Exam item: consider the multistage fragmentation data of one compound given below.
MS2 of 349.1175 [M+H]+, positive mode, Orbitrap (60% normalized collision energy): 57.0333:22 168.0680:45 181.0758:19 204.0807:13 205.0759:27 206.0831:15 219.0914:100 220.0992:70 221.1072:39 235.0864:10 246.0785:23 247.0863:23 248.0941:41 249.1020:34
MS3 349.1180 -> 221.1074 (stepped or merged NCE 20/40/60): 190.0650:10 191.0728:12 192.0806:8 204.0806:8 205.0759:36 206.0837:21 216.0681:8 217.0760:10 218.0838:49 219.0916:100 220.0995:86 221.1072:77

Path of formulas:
C20H17N2O4+ -(C5H4O4)-> C15H13N2+
{"formula": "C20H16N2O4", "class": "Camptothecins", "np_class": "Alkaloids > Tryptophan alkaloids", "smiles": "CCC1(O)C(=O)OCc2c1cc1n(c2=O)Cc2cc3ccccc3nc2-1", "name": "camptothecin", "reported_from": "Camptotheca acuminata, Nothapodytes nimmoniana, among others"}
